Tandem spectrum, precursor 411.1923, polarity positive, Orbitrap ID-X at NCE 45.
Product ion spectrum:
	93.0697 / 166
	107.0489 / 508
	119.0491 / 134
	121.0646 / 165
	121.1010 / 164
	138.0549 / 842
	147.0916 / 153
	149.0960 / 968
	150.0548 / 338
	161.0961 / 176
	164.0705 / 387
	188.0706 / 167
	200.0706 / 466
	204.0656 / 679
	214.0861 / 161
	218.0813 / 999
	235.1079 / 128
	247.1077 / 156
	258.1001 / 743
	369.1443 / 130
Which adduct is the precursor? [M+H]+
What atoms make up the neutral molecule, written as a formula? C23H26N2O5
Q: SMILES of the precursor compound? CC(C)c1ccc(OCC(=O)NCC2CC(=O)N(c3ccc4c(c3)OCO4)C2)cc1
